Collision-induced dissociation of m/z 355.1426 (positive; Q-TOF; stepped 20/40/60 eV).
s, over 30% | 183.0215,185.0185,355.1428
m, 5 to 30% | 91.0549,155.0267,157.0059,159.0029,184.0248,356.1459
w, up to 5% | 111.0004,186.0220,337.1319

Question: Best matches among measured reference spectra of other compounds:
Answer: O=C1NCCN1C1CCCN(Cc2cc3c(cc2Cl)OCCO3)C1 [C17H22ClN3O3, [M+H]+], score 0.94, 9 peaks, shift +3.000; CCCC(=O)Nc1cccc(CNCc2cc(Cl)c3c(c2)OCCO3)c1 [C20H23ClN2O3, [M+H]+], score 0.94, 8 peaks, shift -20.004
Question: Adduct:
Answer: [M+H]+
Question: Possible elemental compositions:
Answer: C13H24F2N4OS2 (-1.8 ppm), C17H23ClN2O4 (+1.9 ppm), C13H25ClFN4O2P (-9.7 ppm); 75 CHNOPSFCl formulas within 10 ppm
Question: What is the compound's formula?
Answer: C17H23ClN2O4
Question: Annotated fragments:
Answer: 337.1319 C17H22ClN2O3+; 183.0215 C9H8ClO2+; 157.0059 C7H6ClO2+; 155.0267 C8H8ClO+; 111.0004 C6H4Cl+; 91.0549 C7H7+
Question: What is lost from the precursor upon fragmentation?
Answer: H2O (water) to 337.1319
Question: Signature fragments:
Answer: 91.0549 = benzyl/tropylium
Question: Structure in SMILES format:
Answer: CNC(=O)CC1(O)CCCN(Cc2cc3c(cc2Cl)OCCO3)C1
